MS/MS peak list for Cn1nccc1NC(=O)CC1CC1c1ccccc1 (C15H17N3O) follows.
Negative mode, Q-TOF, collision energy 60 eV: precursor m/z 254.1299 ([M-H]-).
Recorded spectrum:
Abundant, over 30%: 81.033 94.041
Less abundant, 5 to 30%: 96.055 105.035
Low abundance, up to 5%: 77.040 108.021 129.072 134.034 157.063
Ion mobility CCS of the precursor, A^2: 165.9
